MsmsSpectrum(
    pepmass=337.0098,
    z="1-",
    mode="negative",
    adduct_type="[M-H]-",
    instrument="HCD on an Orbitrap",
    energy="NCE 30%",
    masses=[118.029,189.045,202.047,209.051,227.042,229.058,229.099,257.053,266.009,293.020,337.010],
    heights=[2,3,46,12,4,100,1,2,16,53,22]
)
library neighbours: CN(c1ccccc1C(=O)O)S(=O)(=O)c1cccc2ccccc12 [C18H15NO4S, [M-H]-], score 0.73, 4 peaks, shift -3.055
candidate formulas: C14H8F2N2O4S (-0.6 ppm), C12H10F3O6P (+1.1 ppm), C10H12F5O3PS (+1.7 ppm), C9H3F5N6O3 (-4.7 ppm); 67 CHNOPSFCl formulas within 5 ppm
formula: C14H8F2N2O4S
smiles: N#Cc1ccccc1S(=O)(=O)Nc1cc(F)c(F)cc1C(=O)O
